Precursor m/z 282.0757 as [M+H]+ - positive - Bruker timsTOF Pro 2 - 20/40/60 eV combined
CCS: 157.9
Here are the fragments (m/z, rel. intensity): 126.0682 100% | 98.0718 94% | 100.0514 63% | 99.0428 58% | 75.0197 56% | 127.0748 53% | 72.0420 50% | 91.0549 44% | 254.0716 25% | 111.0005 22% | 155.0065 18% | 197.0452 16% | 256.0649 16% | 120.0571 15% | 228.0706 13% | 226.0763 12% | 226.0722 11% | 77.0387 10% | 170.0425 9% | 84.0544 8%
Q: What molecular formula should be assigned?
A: C11H12ClN5O2
Q: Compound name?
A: N-[2-(4-chlorophenoxy)ethyl]-2-(1H-1,2,3,4-tetrazol-1-yl)acetamide
Q: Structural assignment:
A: c1(OCCNC(=O)Cn2cnnn2)ccc(Cl)cc1
